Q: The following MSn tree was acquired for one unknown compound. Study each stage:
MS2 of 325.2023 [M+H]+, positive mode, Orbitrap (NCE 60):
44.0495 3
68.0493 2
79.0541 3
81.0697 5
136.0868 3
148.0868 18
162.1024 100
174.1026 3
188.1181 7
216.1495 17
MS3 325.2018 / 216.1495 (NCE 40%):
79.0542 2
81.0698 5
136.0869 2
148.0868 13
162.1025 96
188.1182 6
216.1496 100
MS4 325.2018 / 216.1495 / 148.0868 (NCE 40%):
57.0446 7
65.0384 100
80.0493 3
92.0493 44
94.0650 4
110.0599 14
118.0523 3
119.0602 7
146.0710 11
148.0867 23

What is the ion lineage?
C19H25N4O+, minus C6H7NO gives C13H18N3+, minus C5H8 gives C8H10N3+
Question: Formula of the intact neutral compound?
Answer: C19H24N4O
Question: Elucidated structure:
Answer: Cc1cccc(OCC2CCCN(c3cc(C4CC4)ncn3)C2)n1
